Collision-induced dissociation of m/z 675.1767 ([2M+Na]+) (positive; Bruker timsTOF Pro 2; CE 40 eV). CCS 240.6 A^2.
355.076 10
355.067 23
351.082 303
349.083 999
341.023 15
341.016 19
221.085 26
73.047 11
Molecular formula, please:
C17H15ClN4O
Elemental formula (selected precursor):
C34H30Cl2N8NaO2+
